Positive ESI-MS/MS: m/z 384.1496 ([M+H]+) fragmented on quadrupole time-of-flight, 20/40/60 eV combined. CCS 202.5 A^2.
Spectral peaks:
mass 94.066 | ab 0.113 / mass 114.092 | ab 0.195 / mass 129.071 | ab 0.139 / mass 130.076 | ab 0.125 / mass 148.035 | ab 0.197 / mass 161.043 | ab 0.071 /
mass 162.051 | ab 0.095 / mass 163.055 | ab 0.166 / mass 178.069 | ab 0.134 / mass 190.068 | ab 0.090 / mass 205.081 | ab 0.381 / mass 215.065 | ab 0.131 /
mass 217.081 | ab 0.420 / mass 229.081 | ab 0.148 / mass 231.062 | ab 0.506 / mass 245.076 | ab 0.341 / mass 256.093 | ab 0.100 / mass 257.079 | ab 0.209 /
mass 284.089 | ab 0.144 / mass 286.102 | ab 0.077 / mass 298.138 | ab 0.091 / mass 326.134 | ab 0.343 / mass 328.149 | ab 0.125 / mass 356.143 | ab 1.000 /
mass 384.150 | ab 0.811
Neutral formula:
C19H21N5O2S
Enter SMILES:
Cc1ccc(-c2csc(NC(=O)c3cn(CC4(C)COC4)nn3)n2)c(C)c1
